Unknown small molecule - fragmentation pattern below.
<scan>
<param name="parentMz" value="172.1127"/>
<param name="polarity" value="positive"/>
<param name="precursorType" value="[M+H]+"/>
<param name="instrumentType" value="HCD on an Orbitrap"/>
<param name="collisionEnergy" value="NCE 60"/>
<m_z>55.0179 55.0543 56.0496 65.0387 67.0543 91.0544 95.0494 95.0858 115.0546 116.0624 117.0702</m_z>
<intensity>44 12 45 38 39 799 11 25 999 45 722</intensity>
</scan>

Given [M+H]+, one obtains M = 172.1127 - 1.0073 = 171.1054 Da.
2 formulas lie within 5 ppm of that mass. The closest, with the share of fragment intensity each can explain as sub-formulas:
C9H14FNO -3.0 ppm, 8%
C12H13N +3.6 ppm, 98%
Selected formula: C12H13N (error +3.6 ppm, RDBE 7).
Going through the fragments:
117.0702 C9H9+, loss of C3H5N
116.0624 C9H8+, loss of C3H6N
115.0546 C9H7+, loss of C3H7N
91.0544 C7H7+, loss of C5H7N; benzyl/tropylium
56.0496 C3H6N+, loss of C9H8
Pieces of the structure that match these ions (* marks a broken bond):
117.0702 *C1CCc2ccccc21
116.0624 *C1CCc2ccccc21
115.0546 *C1CCc2ccccc21
91.0544 *Cc1ccccc1*
Chemical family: Benzenoids / Indanes
Assigned: rasagiline / C12H13N / C#CCNC1CCc2ccccc21
